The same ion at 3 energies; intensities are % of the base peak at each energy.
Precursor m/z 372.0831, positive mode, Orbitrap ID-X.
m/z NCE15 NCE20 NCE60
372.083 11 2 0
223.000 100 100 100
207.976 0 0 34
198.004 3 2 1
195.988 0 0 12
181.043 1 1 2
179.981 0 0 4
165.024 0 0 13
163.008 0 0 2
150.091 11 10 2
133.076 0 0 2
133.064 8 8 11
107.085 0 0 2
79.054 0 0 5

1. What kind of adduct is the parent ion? [M+H]+
2. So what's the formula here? C18H17N3O2S2
3. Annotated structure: CCc1ccc(C(=O)NC(=S)Nc2nc3ccc(OC)cc3s2)cc1
